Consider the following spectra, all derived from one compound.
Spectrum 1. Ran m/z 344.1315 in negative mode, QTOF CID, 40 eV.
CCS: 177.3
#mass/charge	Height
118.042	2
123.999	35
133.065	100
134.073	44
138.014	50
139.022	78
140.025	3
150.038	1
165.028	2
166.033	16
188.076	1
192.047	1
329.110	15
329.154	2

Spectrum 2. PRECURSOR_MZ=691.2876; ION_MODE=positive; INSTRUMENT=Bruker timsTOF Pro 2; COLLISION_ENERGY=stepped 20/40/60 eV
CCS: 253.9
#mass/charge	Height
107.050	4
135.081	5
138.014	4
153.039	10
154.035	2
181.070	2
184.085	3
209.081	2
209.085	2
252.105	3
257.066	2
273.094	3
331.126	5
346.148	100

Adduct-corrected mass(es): 345.1388 from 344.1315 as [M-H]-; 345.1402 from 691.2876 as [2M+H]+.
Formula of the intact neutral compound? C19H23NO3S. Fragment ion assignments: from the [M-H]- precursor, 139.022 C7H7OS-; 138.014 C7H6OS-; 134.073 C9H10O-; 133.065 C9H9O-; 123.999 C6H4OS-. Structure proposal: CN(Cc1ccc(S(C)=O)cc1)C(=O)C(C)(C)c1ccc(O)cc1.
